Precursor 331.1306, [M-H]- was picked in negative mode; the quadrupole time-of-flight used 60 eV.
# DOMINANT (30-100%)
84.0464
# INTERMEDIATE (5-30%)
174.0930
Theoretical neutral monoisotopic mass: 332.1372
What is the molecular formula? C17H20N2O5
Which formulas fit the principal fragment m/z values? 174.0930 C11H12NO-; 84.0464 C4H6NO-
Structural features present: carboxylic acid, amide, lactam, benzene ring, morpholine
Compound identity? 4-{4-[(2-oxopyrrolidin-1-yl)methyl]benzoyl}morpholine-3-carboxylic acid
Report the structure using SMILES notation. O=C(O)C1COCCN1C(=O)c1ccc(CN2CCCC2=O)cc1
